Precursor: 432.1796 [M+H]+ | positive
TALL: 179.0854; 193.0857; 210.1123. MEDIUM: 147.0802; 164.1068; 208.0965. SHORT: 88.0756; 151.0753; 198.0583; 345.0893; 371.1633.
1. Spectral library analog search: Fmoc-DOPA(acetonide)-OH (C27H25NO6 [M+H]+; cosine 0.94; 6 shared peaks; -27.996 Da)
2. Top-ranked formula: C26H25NO5
3. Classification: Organic acids and derivatives > Carboxylic acids and derivatives
4. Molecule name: Fmoc-D-2,6-Dimethyltyrosine
5. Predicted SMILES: Cc1cc(O)cc(C)c1CC(NC(=O)OCC1c2ccccc2-c2ccccc21)C(=O)O
6. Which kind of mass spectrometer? Orbitrap ID-X
7. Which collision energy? NCE 20
